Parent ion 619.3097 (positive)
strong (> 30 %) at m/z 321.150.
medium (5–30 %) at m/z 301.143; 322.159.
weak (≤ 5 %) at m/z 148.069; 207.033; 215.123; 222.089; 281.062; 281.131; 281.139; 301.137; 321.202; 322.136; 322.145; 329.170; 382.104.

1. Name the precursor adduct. [2M+Na]+
2. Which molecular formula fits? C14H20F2N4O
3. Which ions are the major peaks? 321.150 C14H20F2N4NaO+
4. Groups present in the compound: amide, piperidine
5. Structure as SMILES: CC(F)(F)CC(=O)N1CCCC(c2nnc3n2CCC3)C1
6. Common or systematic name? 3,3-difluoro-1-(3-{5H,6H,7H-pyrrolo[2,1-c][1,2,4]triazol-3-yl}piperidin-1-yl)butan-1-one
7. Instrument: Bruker timsTOF Pro 2
8. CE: 20/40/60 eV combined
9. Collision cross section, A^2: 233.9
